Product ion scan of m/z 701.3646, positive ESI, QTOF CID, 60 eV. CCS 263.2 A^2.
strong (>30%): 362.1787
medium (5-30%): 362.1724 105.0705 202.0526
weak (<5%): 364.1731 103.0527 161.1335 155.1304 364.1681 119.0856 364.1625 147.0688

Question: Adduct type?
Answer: [2M+Na]+
Question: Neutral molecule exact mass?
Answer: 339.1868
Question: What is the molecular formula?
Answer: C18H29NO3S
Question: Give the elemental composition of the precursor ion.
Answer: C36H58N2NaO6S2+
Question: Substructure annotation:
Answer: sulfonamide; benzene ring
Question: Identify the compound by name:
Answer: N-[3-methyl-1-(2-methylphenyl)butyl]-1-(oxan-4-yl)methanesulfonamide
Question: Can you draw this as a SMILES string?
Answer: Cc1ccccc1C(CC(C)C)NS(=O)(=O)CC1CCOCC1
